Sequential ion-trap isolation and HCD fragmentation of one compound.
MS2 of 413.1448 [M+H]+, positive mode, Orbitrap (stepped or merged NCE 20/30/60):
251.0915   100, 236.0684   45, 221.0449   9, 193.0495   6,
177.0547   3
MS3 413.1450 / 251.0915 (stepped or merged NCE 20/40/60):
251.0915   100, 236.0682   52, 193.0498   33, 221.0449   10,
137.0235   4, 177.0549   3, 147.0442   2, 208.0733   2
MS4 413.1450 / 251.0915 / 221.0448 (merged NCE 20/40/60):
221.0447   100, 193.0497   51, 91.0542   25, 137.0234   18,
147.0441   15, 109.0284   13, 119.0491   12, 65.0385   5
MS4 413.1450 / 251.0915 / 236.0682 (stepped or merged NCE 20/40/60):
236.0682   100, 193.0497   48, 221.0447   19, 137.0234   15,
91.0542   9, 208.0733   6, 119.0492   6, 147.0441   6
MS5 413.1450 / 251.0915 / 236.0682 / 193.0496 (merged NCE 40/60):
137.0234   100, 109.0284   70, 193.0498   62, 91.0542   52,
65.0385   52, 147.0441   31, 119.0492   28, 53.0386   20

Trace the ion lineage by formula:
C19H25O10+, minus C6H10O5 gives C13H15O5+, minus C2H6 gives C11H9O5+
C19H25O10+, minus C6H10O5 gives C13H15O5+, minus CH3 gives C12H12O5+, minus C2H3O gives C10H9O4+
formula: C19H24O10
class: Coumarins and derivatives / Coumarin glycosides
smiles: COc1cc(C)c2c(OC)c(C)c(=O)oc2c1OC1OC(CO)C(O)C(O)C1O
